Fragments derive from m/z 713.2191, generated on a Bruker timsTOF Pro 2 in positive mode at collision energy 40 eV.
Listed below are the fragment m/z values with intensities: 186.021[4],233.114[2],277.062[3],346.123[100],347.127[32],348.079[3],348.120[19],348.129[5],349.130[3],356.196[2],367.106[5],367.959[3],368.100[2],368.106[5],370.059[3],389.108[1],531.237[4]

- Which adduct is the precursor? [2M+Na]+
- So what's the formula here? C17H19N3O3S
- Assign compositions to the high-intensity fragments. 186.021 C7H8NO3S+
- Functional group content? aniline nitrogen; nitrile; sulfonamide; benzene ring; pyridine
- Molecule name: N-(2-cyanoethyl)-6-ethoxy-N-(3-methylphenyl)pyridine-3-sulfonamide
- Structural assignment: CCOc1ccc(S(=O)(=O)N(CCC#N)c2cccc(C)c2)cn1
